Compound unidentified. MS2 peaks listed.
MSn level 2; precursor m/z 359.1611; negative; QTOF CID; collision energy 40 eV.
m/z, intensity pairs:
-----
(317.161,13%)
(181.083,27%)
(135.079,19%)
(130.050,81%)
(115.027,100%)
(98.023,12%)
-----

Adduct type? [M+HCOO]-
Peak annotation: 130.050 C5H8NO3-; 115.027 C4H5NO3-; 98.023 C4H4NO2-
State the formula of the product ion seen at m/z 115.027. C4H5NO3-
Neutral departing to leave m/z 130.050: C14H15NO2
Assigned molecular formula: C18H22N2O3
Please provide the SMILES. C(O)(CNC(=O)NC1CC1c1ccc2ccccc2c1)COC
